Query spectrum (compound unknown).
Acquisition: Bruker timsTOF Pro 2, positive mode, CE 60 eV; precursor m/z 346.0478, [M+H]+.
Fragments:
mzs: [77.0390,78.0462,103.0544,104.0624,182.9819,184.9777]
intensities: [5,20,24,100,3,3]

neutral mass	345.0398
precursor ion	C14H21BrNO2S+
fragments	104.0624 C8H8+; 103.0544 C8H7+; 78.0462 C6H6+
diagnostic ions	77.0390 = phenyl
formula	C14H20BrNO2S
rdbe	5
groups	sulfone; secondary amine; benzene ring; aryl bromide
smiles	CC(NCC1(CS(C)(=O)=O)CC1)c1ccc(Br)cc1
name	[(1R)-1-(4-bromophenyl)ethyl]({[1-(methanesulfonylmethyl)cyclopropyl]methyl})amine
